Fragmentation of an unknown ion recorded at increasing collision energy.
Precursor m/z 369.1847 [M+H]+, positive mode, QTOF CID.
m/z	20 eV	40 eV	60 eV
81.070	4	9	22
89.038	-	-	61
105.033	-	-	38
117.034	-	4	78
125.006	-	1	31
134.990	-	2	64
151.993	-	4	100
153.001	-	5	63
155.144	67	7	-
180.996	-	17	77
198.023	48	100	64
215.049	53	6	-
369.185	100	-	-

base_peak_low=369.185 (C18H29N2O4S+); base_peak_high=151.993 (C7H4O2S+)
Question: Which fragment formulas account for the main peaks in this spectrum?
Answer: 198.023 C8H8NO3S+, 180.996 C8H5O3S+, 155.144 C10H19O+, 153.001 C7H5O2S+, 151.993 C7H4O2S+, 134.990 C7H3OS+, 125.006 C6H5OS+, 117.034 C8H5O+
Question: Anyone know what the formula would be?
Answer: C18H28N2O4S
Question: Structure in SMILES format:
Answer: Cc1ccc(C(=O)NCC2CCCOC2C(C)(C)C)cc1S(N)(=O)=O
